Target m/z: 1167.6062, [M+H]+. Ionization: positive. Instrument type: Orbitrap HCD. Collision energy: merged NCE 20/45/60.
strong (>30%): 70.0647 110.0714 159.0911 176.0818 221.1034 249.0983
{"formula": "C56H78N16O12", "smiles": "c1cccc2c(CC(NC(=O)C(Cc3cnc[nH]3)NC(=O)C3CCC(=O)N3)C(=O)NC(CO)C(=O)NC(Cc3ccc(O)cc3)C(=O)NC(C)C(=O)NC(CC(C)C)C(=O)NC(CCCN=C(N)N)C(=O)N3CCCC3C(=O)NCC)c[nH]c12", "name": "Alarelin"}
